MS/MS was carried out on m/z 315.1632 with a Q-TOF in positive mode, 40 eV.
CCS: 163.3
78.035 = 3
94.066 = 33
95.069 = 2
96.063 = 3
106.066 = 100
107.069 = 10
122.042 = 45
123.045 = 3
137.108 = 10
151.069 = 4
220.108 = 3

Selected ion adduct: [M+H]+. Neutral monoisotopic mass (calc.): 314.1554. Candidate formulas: C13H27FO5S (-1.3 ppm), C14H20F2N4O2 (+1.6 ppm), C11H27ClN4O2S (+5.1 ppm), C15H29Cl2FO (-6.4 ppm), C13H28Cl2N2O2 (+10.0 ppm); 33 CHNOPSFCl formulas within 10 ppm. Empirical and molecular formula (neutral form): C14H20F2N4O2. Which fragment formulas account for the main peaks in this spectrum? 220.108 C11H14N3O2+; 151.069 C5H9F2N2O+; 122.042 C4H6F2NO+; 106.066 C4H9FNO+. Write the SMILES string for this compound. O=C(NCC(=O)N(C)CCc1ccccn1)N(C)CC(F)F.
